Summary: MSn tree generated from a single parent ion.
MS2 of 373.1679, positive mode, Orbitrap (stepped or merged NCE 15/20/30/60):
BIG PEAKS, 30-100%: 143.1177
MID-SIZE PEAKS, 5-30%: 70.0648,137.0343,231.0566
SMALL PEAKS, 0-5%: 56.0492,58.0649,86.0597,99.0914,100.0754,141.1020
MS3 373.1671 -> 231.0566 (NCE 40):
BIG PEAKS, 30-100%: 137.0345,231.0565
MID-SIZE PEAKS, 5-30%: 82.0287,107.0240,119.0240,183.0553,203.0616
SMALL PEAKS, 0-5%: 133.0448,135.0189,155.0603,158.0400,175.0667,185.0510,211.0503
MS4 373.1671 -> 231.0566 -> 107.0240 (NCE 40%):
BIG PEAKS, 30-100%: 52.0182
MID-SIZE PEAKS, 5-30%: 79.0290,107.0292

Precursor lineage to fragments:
C19H22FN4O3+ -(C7H14N2O)-> C12H8FN2O2+ -(C7H5FO)-> C5H3N2O+
Question: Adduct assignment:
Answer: [M+H]+
Question: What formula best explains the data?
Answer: C19H21FN4O3
Question: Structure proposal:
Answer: O=C(Nc1ccc(Oc2ccc(F)cc2)nc1)N1CCN2CCOCC2C1
